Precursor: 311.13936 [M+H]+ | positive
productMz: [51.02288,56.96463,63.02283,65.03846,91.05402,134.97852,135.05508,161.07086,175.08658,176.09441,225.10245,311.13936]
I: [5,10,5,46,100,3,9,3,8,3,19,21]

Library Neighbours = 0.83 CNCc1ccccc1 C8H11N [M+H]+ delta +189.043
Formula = C18H18N2O3
Fragments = 225.10245 C14H13N2O+, 176.09441 C10H12N2O+, 175.08658 C10H11N2O+, 161.07086 C9H9N2O+, 91.05402 C7H7+
Groups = alcohol; benzene ring; pyridine; pyrimidine
Smiles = Cc1nc2c(OCc3ccccc3)cccn2c(=O)c1CCO
Instrument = Orbitrap ID-X, MSn scans merged into one pseudo-MS2
Collision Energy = NCE 20/30/40/60 merged
